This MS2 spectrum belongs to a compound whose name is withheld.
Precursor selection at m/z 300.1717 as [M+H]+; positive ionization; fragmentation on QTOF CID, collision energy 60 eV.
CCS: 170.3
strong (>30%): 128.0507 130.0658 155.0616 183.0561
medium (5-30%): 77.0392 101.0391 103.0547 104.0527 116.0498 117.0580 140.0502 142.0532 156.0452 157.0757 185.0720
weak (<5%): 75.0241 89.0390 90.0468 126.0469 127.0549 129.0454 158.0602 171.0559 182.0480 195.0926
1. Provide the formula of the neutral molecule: C17H21N3O2
2. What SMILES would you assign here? CCC1CCN1C(=O)c1cnn(-c2ccccc2)c1COC
3. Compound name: 4-(2-ethylazetidine-1-carbonyl)-5-(methoxymethyl)-1-phenyl-1H-pyrazole
